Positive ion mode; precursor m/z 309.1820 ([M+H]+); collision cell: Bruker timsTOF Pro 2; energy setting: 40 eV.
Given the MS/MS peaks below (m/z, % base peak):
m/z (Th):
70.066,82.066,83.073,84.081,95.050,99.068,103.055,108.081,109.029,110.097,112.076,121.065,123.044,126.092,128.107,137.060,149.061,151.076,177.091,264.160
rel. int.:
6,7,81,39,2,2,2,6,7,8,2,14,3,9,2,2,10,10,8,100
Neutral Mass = 308.1736
Precursor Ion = C16H25N2O4+
Formula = C16H24N2O4
Smiles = CCOc1ccc(OCC(O)CN2CCCC2C(N)=O)cc1
